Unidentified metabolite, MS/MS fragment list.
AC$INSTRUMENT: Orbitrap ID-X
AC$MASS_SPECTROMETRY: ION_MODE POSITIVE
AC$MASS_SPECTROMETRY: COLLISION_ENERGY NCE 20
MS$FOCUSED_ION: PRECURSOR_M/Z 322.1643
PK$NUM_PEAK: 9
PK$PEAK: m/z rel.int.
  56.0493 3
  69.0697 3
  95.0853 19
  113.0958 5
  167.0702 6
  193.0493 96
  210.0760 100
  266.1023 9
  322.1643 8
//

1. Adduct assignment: [M+H]+
2. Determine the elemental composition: C17H23NO5
3. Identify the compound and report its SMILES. COc1cc(C(=O)NC2CCOC(C)(C)C2)cc2c1OCCO2
